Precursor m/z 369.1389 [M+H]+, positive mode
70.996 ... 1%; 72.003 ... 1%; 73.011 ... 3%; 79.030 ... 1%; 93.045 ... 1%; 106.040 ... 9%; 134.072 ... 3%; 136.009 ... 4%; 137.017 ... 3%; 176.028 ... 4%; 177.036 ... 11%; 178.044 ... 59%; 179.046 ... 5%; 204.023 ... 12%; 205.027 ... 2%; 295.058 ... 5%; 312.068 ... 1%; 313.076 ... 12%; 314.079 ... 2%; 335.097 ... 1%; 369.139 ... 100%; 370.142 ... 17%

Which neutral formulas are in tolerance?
C19H20N4O2S (+2.5 ppm), C8H20ClF3N8O3 (+4.7 ppm), C12H20F3N6O2P (-5.8 ppm), C21H21ClN2O2 (+6.7 ppm), C18H25Cl2F3 (+8.4 ppm); 104 CHNOPSFCl formulas within 10 ppm
Q: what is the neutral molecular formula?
C19H20N4O2S
Which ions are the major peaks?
313.076 C15H13N4O2S+, 204.023 C9H6N3OS+, 178.044 C8H8N3S+, 176.028 C8H6N3S+
Annotation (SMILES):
Cc1nc(-c2ncccn2)sc1C(=O)Nc1cc(C(C)(C)C)ccc1O
Instrument:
Bruker timsTOF Pro 2
Collision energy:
20/40/60 eV combined
CCS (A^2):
193.3
